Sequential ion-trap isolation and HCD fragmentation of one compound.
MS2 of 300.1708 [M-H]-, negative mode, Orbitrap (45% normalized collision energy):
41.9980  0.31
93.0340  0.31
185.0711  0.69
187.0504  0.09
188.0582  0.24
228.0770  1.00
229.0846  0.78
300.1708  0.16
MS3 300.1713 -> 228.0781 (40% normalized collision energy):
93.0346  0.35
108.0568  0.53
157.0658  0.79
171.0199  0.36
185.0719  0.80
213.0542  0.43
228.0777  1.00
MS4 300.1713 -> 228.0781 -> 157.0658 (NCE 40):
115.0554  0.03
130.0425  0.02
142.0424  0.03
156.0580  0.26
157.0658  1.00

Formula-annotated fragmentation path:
C17H22N3O2- -(C5H12)-> C12H10N3O2- -(CHN3O)-> C11H9O-
1. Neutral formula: C17H23N3O2
2. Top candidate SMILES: CCCCCOc1ccc(C(=O)Nc2cc(C)nn2C)cc1
